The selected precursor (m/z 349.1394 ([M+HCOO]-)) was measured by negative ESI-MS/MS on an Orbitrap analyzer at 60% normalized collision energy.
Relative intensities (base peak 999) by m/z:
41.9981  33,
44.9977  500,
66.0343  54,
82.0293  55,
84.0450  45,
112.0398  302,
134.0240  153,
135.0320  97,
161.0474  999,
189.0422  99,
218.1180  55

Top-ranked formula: C16H20N2O4. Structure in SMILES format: CCCCOc1ccc(NC(=O)N2CC3CC2C(=O)O3)cc1.
